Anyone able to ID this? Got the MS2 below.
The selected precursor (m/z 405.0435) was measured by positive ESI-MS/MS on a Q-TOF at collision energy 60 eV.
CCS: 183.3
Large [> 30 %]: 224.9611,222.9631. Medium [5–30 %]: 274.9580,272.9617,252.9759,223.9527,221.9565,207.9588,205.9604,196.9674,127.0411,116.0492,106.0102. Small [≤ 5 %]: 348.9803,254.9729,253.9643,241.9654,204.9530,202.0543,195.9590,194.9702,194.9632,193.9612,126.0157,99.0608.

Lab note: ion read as [M+H]+, so M = 405.0435 - 1.0073 = 404.0362 Da.
The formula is C16H16BrF3N2O2 (+3.7 ppm, RDBE 8).
Reading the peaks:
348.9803 C12H9BrF3N2O2+, loss of butene (C4H8)
222.9631 C9H6BrNO+, loss of C7H11F3NO
205.9604 C9H5BrN+, loss of C7H12F3NO2
127.0411 C9H5N+, loss of C7H12BrF3NO2
126.0157 C3H3F3NO+, loss of C13H14BrNO
116.0492 C8H6N+, loss of C8H11BrF3NO2
106.0102 C3H2F2NO+, loss of C13H15BrFNO
Annotated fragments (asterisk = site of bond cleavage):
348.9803 *C(NC(=O)c1cc(=O)[nH]c2c(Br)cccc12)C(F)(F)F
222.9631 *c1cc(=O)[nH]c2c(Br)cccc12
126.0157 *C(=O)NC(*)C(F)(F)F
The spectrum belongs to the C16H16BrF3N2O2 compound CC(C)(C)C(NC(=O)c1cc(=O)[nH]c2c(Br)cccc12)C(F)(F)F.
